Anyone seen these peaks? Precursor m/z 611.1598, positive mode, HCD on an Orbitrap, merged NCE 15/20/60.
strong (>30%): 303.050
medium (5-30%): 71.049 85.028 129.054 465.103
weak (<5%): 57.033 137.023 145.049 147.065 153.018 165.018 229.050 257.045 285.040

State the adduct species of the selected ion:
[M+H]+
Which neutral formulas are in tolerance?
C27H30O16 (-1.4 ppm), C23H35ClN4O9S2 (-1.4 ppm), C19H37Cl2N6O8PS (+2.8 ppm), C35H26Cl2F2N4 (+3.7 ppm); 510 CHNOPSFCl formulas within 5 ppm
Formula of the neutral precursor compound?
C27H30O16
Exercise: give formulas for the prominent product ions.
465.103 C21H21O12+; 303.050 C15H11O7+; 85.028 C4H5O2+
Double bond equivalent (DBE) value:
13
Which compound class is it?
Flavonoids / Flavonoid glycosides
Origin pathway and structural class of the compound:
Shikimates and Phenylpropanoids / Flavonoids / Flavonols
Tentative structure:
CC1OC(OCC2OC(Oc3c(-c4ccc(O)c(O)c4)oc4cc(O)cc(O)c4c3=O)C(O)C(O)C2O)C(O)C(O)C1O
Reported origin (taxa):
Hypericum perforatum, Styphnolobium japonicum and others
